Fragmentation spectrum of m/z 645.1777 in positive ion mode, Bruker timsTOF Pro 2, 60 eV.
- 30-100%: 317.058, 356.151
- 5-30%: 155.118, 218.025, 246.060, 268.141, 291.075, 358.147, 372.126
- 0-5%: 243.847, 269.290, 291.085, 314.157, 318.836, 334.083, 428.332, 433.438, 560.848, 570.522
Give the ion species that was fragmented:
[2M+Na]+
Deduce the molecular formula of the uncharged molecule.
C13H17N3O4S
Elemental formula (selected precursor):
C26H34N6NaO8S2+
Which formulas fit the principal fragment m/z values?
218.025 C9H9NNaO2S+
Rings/DBs:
7
Report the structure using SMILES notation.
NC(=O)NC(=O)CCN1CCS(=O)(=O)c2ccccc2C1
